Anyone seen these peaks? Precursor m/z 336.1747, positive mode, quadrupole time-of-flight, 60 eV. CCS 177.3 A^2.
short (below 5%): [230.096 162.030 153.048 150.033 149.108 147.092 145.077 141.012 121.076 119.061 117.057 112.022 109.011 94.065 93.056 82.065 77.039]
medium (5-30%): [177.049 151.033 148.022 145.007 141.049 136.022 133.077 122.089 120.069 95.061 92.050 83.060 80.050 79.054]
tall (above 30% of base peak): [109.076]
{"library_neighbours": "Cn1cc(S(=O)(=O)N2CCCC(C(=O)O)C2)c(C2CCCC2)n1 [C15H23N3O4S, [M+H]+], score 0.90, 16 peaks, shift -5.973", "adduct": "[M+H]+", "formula": "C17H25N3O2S", "name": "3-[(3-cyclopentyl-1-methyl-1H-pyrazol-4-yl)sulfonyl]-3-azatricyclo[4.2.1.0,2,5]nonane", "smiles": "Cn1cc(S(=O)(=O)N2CC3C4CCC(C4)C32)c(C2CCCC2)n1"}
